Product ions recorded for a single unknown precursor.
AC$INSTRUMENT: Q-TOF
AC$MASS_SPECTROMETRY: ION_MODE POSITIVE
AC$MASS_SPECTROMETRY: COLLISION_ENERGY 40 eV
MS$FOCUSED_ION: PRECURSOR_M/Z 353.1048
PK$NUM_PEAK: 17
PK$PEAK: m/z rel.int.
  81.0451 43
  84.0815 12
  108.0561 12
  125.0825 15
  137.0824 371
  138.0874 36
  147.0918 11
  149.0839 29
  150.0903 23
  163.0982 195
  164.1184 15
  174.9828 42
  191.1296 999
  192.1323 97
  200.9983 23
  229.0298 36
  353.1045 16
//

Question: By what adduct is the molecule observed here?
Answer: [M+H]+
Question: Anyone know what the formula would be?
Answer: C15H18Cl2N6
Question: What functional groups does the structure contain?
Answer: aniline nitrogen, pyridine, pyrrolidine, pyrimidine, aryl chloride
Question: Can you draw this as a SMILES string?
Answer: CNc1cc(N2CCCC2CNc2ncc(Cl)cc2Cl)ncn1
